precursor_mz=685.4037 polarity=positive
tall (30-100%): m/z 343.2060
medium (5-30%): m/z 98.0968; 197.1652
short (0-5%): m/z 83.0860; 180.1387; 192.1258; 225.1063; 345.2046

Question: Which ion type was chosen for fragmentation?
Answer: [2M+H]+
Question: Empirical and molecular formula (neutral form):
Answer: C17H30N2O3S
Question: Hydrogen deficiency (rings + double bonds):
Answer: 4
Question: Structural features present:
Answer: lactam, sulfonamide, piperidine
Question: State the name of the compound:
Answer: 1-({1-[(3-methylcyclobutyl)methanesulfonyl]piperidin-4-yl}methyl)piperidin-2-one
Question: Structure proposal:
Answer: CC1CC(CS(=O)(=O)N2CCC(CN3CCCCC3=O)CC2)C1
Question: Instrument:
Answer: Bruker timsTOF Pro 2
Question: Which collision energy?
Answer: stepped 20/40/60 eV
Question: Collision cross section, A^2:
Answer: 256.8
